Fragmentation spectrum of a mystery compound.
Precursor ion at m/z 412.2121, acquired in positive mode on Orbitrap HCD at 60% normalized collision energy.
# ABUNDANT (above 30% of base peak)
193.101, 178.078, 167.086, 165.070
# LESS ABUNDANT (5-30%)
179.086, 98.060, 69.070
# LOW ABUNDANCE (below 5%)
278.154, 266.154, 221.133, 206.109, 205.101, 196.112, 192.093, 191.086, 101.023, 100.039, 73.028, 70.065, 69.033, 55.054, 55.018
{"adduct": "[M+H]+", "formula": "C24H29NO5", "smiles": "CCOC(=O)C(C)CC(Cc1ccc(-c2ccccc2)cc1)NC(=O)CCC(=O)O", "name": "Sacubitril"}
